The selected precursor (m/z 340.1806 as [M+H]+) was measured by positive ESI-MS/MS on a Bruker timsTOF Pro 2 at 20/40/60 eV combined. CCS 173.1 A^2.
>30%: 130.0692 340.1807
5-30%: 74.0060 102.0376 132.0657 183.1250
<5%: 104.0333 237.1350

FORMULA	C15H25N5O2S
SMILES	CCn1cnnc1C1CN(C(=O)C(C)N2CCSCC2)CCO1
